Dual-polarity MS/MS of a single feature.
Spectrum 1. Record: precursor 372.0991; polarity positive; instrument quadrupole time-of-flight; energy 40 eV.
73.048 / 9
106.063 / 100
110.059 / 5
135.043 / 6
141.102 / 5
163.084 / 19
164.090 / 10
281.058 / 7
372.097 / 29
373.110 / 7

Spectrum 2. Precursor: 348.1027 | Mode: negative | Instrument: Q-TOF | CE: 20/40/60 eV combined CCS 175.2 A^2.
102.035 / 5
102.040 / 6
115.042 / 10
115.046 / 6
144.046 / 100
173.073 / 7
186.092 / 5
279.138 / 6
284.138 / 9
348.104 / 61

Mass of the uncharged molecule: 349.1099 from 372.0991 as [M+Na]+, 349.1100 from 348.1027 as [M-H]-.
Q: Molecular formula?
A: C16H19N3O4S
Q: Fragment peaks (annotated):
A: from the [M-H]- precursor, 144.046 C9H6NO-, 102.040 C4H8NS-
Q: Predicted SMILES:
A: CNC(=O)C1CCCCN1S(=O)(=O)c1ccccc1-c1ccno1
